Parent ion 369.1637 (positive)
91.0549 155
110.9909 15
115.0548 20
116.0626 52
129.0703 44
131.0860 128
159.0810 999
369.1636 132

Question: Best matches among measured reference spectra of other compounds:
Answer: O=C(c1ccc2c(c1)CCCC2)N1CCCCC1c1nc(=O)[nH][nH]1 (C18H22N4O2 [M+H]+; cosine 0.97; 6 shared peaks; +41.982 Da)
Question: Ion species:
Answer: [M+H]+
Question: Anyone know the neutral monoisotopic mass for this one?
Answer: 368.1558
Question: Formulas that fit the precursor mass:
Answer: C21H24N2O2S (+1.6 ppm), C13H29ClN6S2 (-5.3 ppm), C16H22F2N6S (-8.3 ppm); 85 CHNOPSFCl formulas within 10 ppm
Question: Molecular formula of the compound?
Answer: C21H24N2O2S
Question: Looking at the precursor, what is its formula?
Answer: C21H25N2O2S+
Question: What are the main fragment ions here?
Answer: 159.0810 C11H11O+; 131.0860 C10H11+; 129.0703 C10H9+; 116.0626 C9H8+; 91.0549 C7H7+
Question: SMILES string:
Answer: O=C(c1ccc2c(c1)CCCC2)N1CCCN(C(=O)c2cccs2)CC1
Question: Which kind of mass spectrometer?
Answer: Bruker timsTOF Pro 2
Question: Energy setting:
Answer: 20/40/60 eV combined
Question: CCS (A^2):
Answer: 187.4
